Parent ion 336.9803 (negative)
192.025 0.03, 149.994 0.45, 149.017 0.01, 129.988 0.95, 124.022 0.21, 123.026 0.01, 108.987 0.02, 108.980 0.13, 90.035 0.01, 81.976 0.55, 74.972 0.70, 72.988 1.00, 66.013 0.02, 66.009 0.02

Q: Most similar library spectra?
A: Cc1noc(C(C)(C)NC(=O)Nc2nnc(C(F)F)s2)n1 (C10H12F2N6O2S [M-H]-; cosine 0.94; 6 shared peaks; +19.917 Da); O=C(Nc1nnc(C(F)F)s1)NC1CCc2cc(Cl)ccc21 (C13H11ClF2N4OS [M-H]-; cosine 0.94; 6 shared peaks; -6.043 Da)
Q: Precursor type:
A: [M-H]-
Q: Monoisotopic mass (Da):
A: 337.9874
Q: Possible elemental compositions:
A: C10H9ClF2N4OS2 (+0.4 ppm), C10H3FN6O5S (+1.8 ppm), C14H3F4N2O2P (+2.2 ppm), C18H4F2O3S (+7.9 ppm); 113 CHNOPSFCl formulas within 10 ppm
Q: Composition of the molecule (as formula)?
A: C10H9ClF2N4OS2
Q: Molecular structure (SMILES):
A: CC(NC(=O)Nc1nnc(C(F)F)s1)c1ccc(Cl)s1
Q: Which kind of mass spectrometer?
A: Bruker timsTOF Pro 2
Q: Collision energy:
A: 60 eV
Q: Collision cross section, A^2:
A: 173.0
